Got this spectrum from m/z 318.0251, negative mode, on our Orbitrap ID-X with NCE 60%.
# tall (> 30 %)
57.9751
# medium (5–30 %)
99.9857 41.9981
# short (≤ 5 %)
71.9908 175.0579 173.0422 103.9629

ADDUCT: [M-H]-
NEUTRAL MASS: 319.0337
PRECURSOR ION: C15H12NO3S2-
FRAGMENTS: 175.0579 C11H11S-; 99.9857 C3H2NOS-; 71.9908 C2H2NS-; 57.9751 CNS-; 41.9981 CNO-
DIAGNOSTIC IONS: 41.9981 = cyanate
FORMULA: C15H13NO3S2
RDBE: 10
CLASS: Carboxylic acids and derivatives / Amino acids, peptides, and analogues
GROUPS: carboxylic acid; lactam; thioether; benzene ring
SMILES: CC(=Cc1ccccc1)C=C1SC(=S)N(CC(=O)O)C1=O
NAME: Epalrestate
